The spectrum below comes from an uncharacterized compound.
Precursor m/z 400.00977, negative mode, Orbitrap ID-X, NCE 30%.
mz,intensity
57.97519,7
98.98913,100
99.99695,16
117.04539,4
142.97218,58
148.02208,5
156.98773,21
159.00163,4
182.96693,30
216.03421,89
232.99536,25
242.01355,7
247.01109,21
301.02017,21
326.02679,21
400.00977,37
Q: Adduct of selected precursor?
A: [M-H]-
Q: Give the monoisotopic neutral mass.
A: 401.0172
Q: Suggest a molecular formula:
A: C17H12ClN5OS2
Q: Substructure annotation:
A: amide, thioether, benzene ring, aryl chloride
Q: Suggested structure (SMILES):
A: O=C(CSc1ccc(Cl)cc1)Nc1ccc(-c2nn3cnnc3s2)cc1
